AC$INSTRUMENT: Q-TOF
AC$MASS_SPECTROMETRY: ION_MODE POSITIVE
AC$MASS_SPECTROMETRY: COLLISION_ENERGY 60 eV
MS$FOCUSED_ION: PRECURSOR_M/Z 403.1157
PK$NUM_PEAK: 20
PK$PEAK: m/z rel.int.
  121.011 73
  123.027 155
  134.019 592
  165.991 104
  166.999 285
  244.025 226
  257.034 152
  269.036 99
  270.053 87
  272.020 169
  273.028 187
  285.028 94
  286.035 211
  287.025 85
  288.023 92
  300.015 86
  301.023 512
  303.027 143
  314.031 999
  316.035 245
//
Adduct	[M+H]+
Formula	C20H22N2O3S2
Smiles	CCOc1ccc(-c2nc(-c3ccc(CCNC(C)=O)s3)cs2)cc1OC
